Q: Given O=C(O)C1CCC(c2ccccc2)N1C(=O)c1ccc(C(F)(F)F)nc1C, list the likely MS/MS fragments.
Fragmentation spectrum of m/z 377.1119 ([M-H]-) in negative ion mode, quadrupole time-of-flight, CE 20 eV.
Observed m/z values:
[377.1126,87] [C19H16F3N2O3-]
[333.1224,100] [C18H16F3N2O-]
[305.0919,6] [C16H12F3N2O-]
[255.0752,3] [C12H10F3N2O-]
[229.0596,11] [C10H8F3N2O-]
[172.0768,2] [C11H10NO-]
[160.0381,46] [C7H5F3N-]
